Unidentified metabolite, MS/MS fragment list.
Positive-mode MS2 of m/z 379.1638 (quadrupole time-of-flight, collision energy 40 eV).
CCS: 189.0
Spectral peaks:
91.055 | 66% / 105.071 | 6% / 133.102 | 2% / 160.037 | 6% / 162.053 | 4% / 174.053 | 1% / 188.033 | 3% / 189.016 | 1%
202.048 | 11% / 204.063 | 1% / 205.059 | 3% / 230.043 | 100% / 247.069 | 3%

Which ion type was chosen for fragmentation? [M+H]+. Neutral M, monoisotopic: 378.1555. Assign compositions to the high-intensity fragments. 230.043 C10H7F3NO2+, 202.048 C9H7F3NO+, 160.037 C7H5F3N+. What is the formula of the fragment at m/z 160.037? C7H5F3N+. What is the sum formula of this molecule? C20H21F3N2O2. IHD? 10. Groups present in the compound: amide; benzene ring; trifluoromethyl. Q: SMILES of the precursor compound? CC(=O)Nc1cc(C(=O)NCC(C)(C)c2ccccc2)cc(C(F)(F)F)c1.
